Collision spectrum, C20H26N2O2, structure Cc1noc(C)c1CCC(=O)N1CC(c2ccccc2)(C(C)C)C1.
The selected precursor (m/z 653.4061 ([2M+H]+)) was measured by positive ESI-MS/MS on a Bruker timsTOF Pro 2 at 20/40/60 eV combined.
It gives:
m/z  int [%]
110.0607  2
152.0716  4
176.1444  9
327.2080  100
CCS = 259.5
